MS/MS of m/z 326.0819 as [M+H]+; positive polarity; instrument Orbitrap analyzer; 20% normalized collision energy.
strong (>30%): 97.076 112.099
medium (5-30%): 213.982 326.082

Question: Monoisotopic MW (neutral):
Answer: 325.0749
Question: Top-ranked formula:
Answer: C15H17Cl2N3O
Question: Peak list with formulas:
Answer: 213.982 C9H6Cl2NO+; 112.099 C6H12N2+; 97.076 C5H9N2+
Question: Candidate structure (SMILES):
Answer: CC1(C)CC(C)=NN1C(C#N)c1ccc(Cl)c(Cl)c1OC
